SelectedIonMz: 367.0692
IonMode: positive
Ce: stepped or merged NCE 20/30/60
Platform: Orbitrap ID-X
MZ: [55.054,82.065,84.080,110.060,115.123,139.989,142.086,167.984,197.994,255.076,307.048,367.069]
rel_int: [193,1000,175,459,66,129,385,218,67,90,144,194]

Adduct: [M+H]+
Candidate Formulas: C16H15ClN2O6 (+0.2 ppm), C11H12F2N4O8 (-1.1 ppm), C10H18F3N2O5PS (-1.9 ppm), C23H11FN2S (-2.1 ppm), C12H13F3N4O4S (+2.6 ppm); 80 CHNOPSFCl formulas within 5 ppm
Formula: C16H15ClN2O6
Precursor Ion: C16H16ClN2O6+
Fragments: 142.086 C7H12NO2+; 110.060 C6H8NO+; 82.065 C5H8N+
Smiles: C(=O)(OC)C1CCN2C(=O)N(c3cc4c(cc3Cl)OCO4)C(=O)C2C1
